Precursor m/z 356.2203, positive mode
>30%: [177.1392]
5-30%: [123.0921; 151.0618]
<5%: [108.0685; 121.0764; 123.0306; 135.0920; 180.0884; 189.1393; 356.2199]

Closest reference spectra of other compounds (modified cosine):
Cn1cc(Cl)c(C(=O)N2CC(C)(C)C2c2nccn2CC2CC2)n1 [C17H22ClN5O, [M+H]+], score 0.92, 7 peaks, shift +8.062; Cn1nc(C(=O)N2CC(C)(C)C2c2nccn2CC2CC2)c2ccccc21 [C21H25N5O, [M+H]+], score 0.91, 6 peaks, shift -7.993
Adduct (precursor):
[M+H]+
What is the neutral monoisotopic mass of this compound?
355.2121
Which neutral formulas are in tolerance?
C18H25N7O (+2.7 ppm), C15H31F2N3O2S (+7.1 ppm), C19H30FNO4 (-8.1 ppm); 33 CHNOPSFCl formulas within 10 ppm
What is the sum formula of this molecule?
C18H25N7O
For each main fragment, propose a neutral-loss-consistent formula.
177.1392 C11H17N2+; 151.0618 C6H7N4O+; 123.0921 C7H11N2+; 123.0306 C4H3N4O+
Compound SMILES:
CC1(C)CN(C(=O)c2nc3n(n2)CCCN3)C1c1nccn1CC1CC1
Which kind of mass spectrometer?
Bruker timsTOF Pro 2
Which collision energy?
20/40/60 eV combined
Collision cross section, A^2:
191.5
